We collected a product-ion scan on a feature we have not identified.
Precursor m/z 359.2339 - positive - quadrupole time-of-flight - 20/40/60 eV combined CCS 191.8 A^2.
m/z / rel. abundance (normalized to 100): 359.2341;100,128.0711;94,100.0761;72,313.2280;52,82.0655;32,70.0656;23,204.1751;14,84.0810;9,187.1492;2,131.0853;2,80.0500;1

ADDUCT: [M+H]+
FORMULA: C21H30N2O3
SMILES: CC(C)(C)c1ccc(C2CCCN2C(=O)CN2CCCC2C(=O)O)cc1
